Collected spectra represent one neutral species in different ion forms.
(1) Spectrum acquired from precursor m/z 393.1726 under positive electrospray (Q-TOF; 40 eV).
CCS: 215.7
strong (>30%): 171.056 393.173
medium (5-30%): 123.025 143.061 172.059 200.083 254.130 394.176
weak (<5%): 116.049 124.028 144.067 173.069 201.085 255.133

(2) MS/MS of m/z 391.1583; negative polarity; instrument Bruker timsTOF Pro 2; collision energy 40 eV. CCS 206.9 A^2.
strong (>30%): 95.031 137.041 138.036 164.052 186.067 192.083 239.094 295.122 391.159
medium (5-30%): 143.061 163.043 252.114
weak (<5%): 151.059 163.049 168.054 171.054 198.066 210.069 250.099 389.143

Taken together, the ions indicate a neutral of 392.1653 from 393.1726 as [M+H]+; 392.1656 from 391.1583 as [M-H]-.
- Composition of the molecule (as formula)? C22H21FN4O2
- Peak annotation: from the [M-H]- precursor, 295.122 C16H15N4O2-, 239.094 C13H11N4O-, 192.083 C11H11FNO-, 186.067 C10H8N3O-, 95.031 C6H4F-
- Structure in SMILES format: O=C(NC1CCN(C(=O)c2ccc(-n3ccnc3)cc2)CC1)c1ccc(F)cc1
